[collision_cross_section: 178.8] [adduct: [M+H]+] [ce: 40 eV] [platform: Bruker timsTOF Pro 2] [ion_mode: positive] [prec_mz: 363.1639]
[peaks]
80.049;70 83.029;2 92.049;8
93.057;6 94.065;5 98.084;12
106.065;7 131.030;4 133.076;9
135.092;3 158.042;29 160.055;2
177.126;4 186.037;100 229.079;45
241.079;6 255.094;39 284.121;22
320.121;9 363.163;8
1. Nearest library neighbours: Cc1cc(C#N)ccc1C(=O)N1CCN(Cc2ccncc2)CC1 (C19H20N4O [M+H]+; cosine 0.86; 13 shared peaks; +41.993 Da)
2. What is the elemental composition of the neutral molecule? C18H20F2N4O2
3. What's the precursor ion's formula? C18H21F2N4O2+
4. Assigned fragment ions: 284.121 C13H16F2N3O2+, 255.094 C12H13F2N2O2+, 229.079 C10H11F2N2O2+, 186.037 C8H6F2NO2+, 158.042 C7H6F2NO+, 133.076 C8H9N2+, 98.084 C5H10N2+, 80.049 C5H6N+
5. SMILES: O=C(c1ccnc(OCC(F)F)c1)N1CCN(Cc2ccncc2)CC1
